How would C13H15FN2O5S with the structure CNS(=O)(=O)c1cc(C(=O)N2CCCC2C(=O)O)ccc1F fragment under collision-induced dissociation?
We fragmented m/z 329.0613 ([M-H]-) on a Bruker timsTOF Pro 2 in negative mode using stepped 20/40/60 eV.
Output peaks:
93.997|7; 95.030|3; 162.036|4; 164.052|2; 170.062|3; 172.077|7; 174.093|16; 190.068|5; 192.083|7; 201.103|3; 238.054|21; 283.056|7; 285.072|46; 329.061|100
CCS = 165.8
